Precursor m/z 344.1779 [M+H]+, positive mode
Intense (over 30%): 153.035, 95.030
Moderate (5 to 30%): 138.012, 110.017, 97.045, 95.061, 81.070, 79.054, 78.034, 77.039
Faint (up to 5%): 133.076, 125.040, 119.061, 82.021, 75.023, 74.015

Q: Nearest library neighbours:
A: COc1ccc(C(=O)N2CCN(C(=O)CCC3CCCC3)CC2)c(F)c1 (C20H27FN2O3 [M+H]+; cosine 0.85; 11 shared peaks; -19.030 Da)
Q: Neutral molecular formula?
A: C19H22FN3O2
Q: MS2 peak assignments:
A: 153.035 C8H6FO2+, 97.045 C6H6F+, 95.061 C5H7N2+, 95.030 C6H4F+, 81.070 C6H9+, 79.054 C6H7+, 78.034 C5H4N+, 77.039 C6H5+
Q: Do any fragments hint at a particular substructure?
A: 77.039 = phenyl
Q: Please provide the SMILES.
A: COc1ccc(F)cc1C(=O)NC1CCC(Nc2ccccn2)CC1
Q: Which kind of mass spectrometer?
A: Bruker timsTOF Pro 2
Q: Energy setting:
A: 60 eV
Q: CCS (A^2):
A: 182.2
